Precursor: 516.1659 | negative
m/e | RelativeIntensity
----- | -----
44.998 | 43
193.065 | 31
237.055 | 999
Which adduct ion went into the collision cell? [M+HCOO]-. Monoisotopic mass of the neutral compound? 471.1682. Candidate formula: C28H25NO6. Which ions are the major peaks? 237.055 C15H9O3-; 193.065 C14H9O-; 44.998 CHO2-. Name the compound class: Neoflavonoids. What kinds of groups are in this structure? ester, amide, methoxy, benzene ring. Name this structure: EiM07-19709. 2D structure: COC(=O)C(Cc1ccccc1)NC(=O)C(C)Oc1ccc2c(-c3ccccc3)cc(=O)oc2c1. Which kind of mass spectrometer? Orbitrap ID-X. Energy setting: 60% (normalized).
